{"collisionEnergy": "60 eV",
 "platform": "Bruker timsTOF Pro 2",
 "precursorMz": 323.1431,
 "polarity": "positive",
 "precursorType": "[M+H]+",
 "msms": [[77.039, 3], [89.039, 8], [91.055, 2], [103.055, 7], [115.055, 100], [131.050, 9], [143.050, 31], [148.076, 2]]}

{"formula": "C16H22N2O3S", "smiles": "C=C(C)CN(CC)C(=O)c1cc2c(c(S(N)(=O)=O)c1)CCC2"}
